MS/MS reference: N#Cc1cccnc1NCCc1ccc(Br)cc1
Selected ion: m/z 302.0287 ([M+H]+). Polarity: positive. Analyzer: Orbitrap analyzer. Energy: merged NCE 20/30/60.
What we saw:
78.0461 [6] = C6H6+; 103.0539 [8] = C8H7+; 104.0618 [100] = C8H8+
182.9804 [85] = C8H8Br+; 302.0288 [35] = C14H13BrN3+
